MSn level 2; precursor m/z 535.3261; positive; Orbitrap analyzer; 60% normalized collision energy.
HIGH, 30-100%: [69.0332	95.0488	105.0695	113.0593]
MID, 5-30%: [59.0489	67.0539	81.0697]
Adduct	[M+H]+
Formula	C30H46O8
Class	Lipids and lipid-like molecules > Steroids and steroid derivatives
Smiles	COC1CC(OC2CCC3(C)C4CCC5(C)C(C6=CC(=O)OC6)CCC5(O)C4CCC3(O)C2)OC(C)C1O
Name	Periplocymarin
Reported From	Periploca sepium, Strophanthus kombe, Strophanthus eminii and others
